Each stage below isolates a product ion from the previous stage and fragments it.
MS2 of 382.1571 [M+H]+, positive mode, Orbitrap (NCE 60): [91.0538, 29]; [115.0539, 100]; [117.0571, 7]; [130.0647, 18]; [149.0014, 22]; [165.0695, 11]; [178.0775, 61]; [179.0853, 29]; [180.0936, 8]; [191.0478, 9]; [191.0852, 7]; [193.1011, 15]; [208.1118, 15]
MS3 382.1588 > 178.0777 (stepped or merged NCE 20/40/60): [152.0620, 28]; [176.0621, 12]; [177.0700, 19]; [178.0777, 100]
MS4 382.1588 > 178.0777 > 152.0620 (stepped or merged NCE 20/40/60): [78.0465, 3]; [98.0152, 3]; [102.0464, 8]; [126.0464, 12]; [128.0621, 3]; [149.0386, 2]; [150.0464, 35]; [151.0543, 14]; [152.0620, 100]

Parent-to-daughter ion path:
C21H24N3O2S+ -(C7H14N3O2S)-> C14H10+ -(C2H2)-> C12H8+
{"formula": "C21H23N3O2S", "smiles": "C1c2ccccc2C(c2ccccc2)CN1S(=O)(=O)c1cn(C(C)C)cn1"}
